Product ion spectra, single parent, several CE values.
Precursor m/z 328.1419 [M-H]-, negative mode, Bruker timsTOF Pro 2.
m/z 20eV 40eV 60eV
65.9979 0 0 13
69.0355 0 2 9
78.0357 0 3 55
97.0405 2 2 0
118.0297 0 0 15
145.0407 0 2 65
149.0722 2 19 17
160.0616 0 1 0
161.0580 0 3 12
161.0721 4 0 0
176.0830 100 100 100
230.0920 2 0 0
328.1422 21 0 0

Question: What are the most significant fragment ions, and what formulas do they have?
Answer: 176.0830 C9H10N3O-; 149.0722 C8H9N2O-; 65.9979 C3NO-
Question: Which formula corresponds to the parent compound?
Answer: C16H19N5O3
Question: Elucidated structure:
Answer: CCc1nn(CCC(=O)Nc2cc(C)on2)c(=O)c(C#N)c1CC
